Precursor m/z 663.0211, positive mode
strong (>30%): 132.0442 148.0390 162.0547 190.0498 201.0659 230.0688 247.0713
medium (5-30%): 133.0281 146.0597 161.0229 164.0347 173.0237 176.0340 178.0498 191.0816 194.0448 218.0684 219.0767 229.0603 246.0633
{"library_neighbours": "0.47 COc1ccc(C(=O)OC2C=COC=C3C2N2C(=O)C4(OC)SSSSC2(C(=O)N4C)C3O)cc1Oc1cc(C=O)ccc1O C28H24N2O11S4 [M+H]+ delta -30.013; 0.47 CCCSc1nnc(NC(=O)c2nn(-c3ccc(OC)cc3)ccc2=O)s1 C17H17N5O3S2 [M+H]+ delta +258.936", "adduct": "[M+H]+", "formula": "C27H22N2O10S4", "precursor_ion": "C27H23N2O10S4+", "fragments": "247.0713 C12H11N2O4+; 201.0659 C11H9N2O2+; 194.0448 C9H8NO4+", "rdbe": "18", "groups": "ester, lactam, aldehyde, phenol, alcohol, methoxy, benzene ring", "name": "Secoemestrin C", "smiles": "COc1ccc(C(=O)OC2C=COC=C3C2N2C(=O)C4SSSSC2(C(=O)N4C)C3O)cc1Oc1cc(C=O)ccc1O", "reported_from": "Aspergillus foveolatus", "instrument": "Orbitrap ID-X", "collision_energy": "NCE 60%"}
